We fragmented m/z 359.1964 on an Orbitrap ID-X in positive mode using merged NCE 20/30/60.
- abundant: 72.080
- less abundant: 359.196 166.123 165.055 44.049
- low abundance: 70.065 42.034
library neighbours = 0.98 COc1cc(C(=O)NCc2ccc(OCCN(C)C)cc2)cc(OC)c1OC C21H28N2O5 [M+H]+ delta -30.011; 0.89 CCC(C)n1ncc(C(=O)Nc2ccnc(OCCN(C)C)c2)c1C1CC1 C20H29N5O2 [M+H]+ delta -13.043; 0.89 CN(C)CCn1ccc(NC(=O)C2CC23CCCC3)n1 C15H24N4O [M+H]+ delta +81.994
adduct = [M+H]+
neutral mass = 358.1893
candidate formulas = C20H26N2O4 (-0.4 ppm), C12H30N4O6S (+1.4 ppm), C14H27N6O3P (+2.5 ppm), C10H28Cl2N10 (+4.4 ppm), C17H33ClF2OS (-4.9 ppm); 28 CHNOPSFCl formulas within 5 ppm
formula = C20H26N2O4
fragments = 166.123 C10H16NO+; 165.055 C9H9O3+; 72.080 C4H10N+; 70.065 C4H8N+; 44.049 C2H6N+
groups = amide, methoxy, tertiary amine, benzene ring
smiles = COc1ccc(C(=O)NCc2ccc(OCCN(C)C)cc2)cc1OC
name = Itopride
